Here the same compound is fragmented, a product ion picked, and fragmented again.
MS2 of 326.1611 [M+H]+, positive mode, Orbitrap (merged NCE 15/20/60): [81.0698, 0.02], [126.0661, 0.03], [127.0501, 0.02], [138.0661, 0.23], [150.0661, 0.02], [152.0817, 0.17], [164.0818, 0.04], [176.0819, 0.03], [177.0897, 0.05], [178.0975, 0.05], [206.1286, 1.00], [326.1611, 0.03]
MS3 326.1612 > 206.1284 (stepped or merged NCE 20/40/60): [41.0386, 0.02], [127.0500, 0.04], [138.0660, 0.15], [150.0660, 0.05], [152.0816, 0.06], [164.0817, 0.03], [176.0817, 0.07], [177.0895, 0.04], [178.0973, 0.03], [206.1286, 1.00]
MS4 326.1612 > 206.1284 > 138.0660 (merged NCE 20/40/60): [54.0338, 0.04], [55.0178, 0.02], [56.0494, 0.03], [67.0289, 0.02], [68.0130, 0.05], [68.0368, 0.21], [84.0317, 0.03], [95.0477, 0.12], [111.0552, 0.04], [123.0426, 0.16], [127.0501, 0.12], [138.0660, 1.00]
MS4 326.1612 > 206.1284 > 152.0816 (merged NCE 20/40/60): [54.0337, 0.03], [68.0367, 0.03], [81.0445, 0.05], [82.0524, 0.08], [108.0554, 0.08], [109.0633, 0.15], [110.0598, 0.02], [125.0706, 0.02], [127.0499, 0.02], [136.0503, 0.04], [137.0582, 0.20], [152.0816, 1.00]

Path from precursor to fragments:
C17H20N5O2+ -(C6H4N2O)-> C11H16N3O+ -(C5H8)-> C6H8N3O+
C17H20N5O2+ -(C6H4N2O)-> C11H16N3O+ -(C4H6)-> C7H10N3O+
1. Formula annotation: C17H19N5O2
2. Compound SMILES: COc1cnc(N2CCC(COc3cc(C#N)ccn3)CC2)nc1
